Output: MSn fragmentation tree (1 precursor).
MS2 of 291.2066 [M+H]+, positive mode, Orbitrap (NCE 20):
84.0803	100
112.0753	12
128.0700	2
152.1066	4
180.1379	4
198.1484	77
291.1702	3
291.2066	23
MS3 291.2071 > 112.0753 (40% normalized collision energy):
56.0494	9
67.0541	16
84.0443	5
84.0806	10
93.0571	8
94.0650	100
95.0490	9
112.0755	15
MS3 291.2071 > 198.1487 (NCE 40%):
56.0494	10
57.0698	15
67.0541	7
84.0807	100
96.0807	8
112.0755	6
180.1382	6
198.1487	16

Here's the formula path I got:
C17H27N2O2+ -(C11H17NO)-> C6H10NO+
C17H27N2O2+ -(C6H7N)-> C11H20NO2+
formula	C17H26N2O2
smiles	CCC(C)C(O)C(=O)N1CCCC(Nc2ccccc2)C1
